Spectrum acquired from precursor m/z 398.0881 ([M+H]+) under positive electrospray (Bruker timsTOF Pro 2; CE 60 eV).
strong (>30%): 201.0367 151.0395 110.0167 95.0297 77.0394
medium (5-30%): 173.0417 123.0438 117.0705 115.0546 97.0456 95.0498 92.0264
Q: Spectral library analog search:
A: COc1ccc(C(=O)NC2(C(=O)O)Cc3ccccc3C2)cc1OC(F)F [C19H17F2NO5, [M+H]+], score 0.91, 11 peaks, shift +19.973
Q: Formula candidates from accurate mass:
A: C15H12N9O3P (+1.9 ppm), C22H12FN5S (+2.7 ppm), C18H17F2NO5S (+3.2 ppm); 187 CHNOPSFCl formulas within 10 ppm
Q: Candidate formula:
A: C18H17F2NO5S
Q: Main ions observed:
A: 151.0395 C8H7O3+; 123.0438 C7H7O2+; 115.0546 C9H7+
Q: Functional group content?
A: amide; sulfone; methoxy; benzene ring
Q: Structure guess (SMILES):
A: COc1ccc(C(=O)NC2CS(=O)(=O)Cc3ccccc32)cc1OC(F)F
Q: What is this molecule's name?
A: 3-(difluoromethoxy)-N-(2,2-dioxo-3,4-dihydro-1H-2lambda6-benzothiopyran-4-yl)-4-methoxybenzamide
